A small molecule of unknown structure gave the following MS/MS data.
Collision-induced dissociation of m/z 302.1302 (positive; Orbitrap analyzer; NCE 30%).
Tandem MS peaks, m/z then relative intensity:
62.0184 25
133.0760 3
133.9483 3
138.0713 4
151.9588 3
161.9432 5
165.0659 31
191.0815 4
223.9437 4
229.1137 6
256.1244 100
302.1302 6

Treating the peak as [M+H]+ leaves a neutral of 302.1302 - 1.0073 = 301.1229 Da.
Of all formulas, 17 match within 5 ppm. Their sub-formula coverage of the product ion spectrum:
C7H18F2N7O2P +0.5 ppm, 79%
C10H24ClN3O3S +0.8 ppm, 70%
C16H16FN3O2 +0.9 ppm, 79%
C9H24N3O4PS +1.4 ppm, 72%
Coverage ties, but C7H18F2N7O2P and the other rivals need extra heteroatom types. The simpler C16H16FN3O2 is right (+0.9 ppm; RDBE 10).
Which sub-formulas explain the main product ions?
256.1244 C15H15FN3+, loss of formic acid (or H2O + CO) (CH2O2)
191.0815 C10H11N2O2+, loss of C6H6FN
165.0659 C8H9N2O2+, loss of C8H8FN
138.0713 C8H9FN+, loss of C8H8N2O2
133.0760 C8H9N2+, loss of C8H8FNO2
Fragment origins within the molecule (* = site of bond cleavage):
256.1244 *c1cccc(N2CCN(c3ccc(F)cc3)CC2)n1
191.0815 *CCN(CC*)c1cccc(C(=O)O)n1
The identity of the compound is N1(c2cccc(C(=O)O)n2)CCN(c2ccc(F)cc2)CC1, formula C16H16FN3O2.
